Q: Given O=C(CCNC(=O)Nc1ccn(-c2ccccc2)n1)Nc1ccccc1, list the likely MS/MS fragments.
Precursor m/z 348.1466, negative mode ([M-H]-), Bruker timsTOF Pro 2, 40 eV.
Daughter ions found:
92.051 704 C6H6N-
134.060 184 C8H8NO-
146.061 168 C9H8NO-
158.071 65 C9H8N3-
163.088 999 C9H11N2O-
163.124 22
164.111 22
303.132 21
CCS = 185.7
